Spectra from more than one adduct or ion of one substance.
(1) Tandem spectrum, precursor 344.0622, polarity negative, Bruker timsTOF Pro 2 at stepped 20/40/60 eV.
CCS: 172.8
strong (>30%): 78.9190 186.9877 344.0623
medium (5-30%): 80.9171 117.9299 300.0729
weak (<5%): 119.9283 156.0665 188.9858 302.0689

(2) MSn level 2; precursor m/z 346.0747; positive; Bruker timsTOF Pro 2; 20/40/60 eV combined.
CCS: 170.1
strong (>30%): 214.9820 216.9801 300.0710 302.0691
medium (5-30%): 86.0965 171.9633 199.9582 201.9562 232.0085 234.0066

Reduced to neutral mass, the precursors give 345.0695 from 344.0622 as [M-H]-; 345.0674 from 346.0747 as [M+H]+.
Neutral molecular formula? C13H20BrN3O3. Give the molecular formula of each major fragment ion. from the [M-H]- precursor, 300.0729 C12H19BrN3O-, 186.9877 C6H8BrN2-, 156.0665 C7H10NO3-, 78.9190 Br-. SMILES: CCC(C)C(NC(=O)c1[nH]nc(C(C)C)c1Br)C(=O)O.
